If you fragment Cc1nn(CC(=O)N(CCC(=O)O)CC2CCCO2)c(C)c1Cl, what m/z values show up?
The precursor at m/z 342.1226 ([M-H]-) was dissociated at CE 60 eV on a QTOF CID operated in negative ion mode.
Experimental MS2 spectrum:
129.022 100 C5H6ClN2-
143.038 48 C6H8ClN2-
172.103 12
172.095 9
